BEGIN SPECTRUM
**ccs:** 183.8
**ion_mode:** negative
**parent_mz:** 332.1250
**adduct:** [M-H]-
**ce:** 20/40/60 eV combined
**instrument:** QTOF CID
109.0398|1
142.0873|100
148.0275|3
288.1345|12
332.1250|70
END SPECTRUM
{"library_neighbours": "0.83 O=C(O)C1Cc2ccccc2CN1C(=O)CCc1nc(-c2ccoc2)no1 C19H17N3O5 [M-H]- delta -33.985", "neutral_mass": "333.1325", "candidate_formulas": "C16H19N3O5 (-0.6 ppm), C20H19N3S (+6.9 ppm), C16H28ClNS2 (-8.7 ppm); 53 CHNOPSFCl formulas within 10 ppm", "formula": "C16H19N3O5", "fragments": "288.1345 C15H18N3O3-; 142.0873 C7H12NO2-", "smiles": "CC1CC(C(=O)O)CN(C(=O)CCc2nc(-c3ccoc3)no2)C1"}
